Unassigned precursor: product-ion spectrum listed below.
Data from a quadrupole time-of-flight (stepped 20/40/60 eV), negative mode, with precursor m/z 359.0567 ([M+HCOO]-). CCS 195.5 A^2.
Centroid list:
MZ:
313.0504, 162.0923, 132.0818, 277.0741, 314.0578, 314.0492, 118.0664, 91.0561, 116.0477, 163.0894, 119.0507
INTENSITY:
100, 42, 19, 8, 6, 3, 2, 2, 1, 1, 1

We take [M+HCOO]-, so the intact neutral weighs 359.0567 - 44.9982 = 314.0585 Da.
Formula: C14H16Cl2N2O2, -1.2 ppm, RDBE 7 (one of 81 candidates at 10 ppm).
Diagnostic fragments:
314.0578 C14H16Cl2N2O2-, loss of CHO2
313.0504 C14H15Cl2N2O2-, loss of formic acid from the adduct (CH2O2)
277.0741 C14H14ClN2O2-, loss of CH3ClO2
162.0923 C10H12NO-, loss of C5H5Cl2NO3
132.0818 C9H10N-, loss of C6H7Cl2NO4
Candidate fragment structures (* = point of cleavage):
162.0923 *N1CCOC(c2ccccc2)C1
Candidate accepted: O=C(NCC=C(Cl)Cl)N1CCOC(c2ccccc2)C1, C14H16Cl2N2O2.
